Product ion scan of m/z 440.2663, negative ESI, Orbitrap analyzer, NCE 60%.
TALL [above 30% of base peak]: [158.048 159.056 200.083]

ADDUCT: [M-H]-
NEUTRAL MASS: 441.2740
CANDIDATE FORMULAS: C24H35N5O3 (-0.9 ppm), C19H38F3N5OS (-3.0 ppm), C24H38ClF2N3 (+3.0 ppm); 28 CHNOPSFCl formulas within 5 ppm
FORMULA: C24H35N5O3
PRECURSOR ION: C24H34N5O3-
RDBE: 10
GROUPS: amide; tertiary amine; benzene ring; piperidine; morpholine; pyrimidine
SMILES: CC(C)CN(C(=O)C1CN(Cc2nc3ccccc3c(=O)[nH]2)CCO1)C1CCN(C)CC1
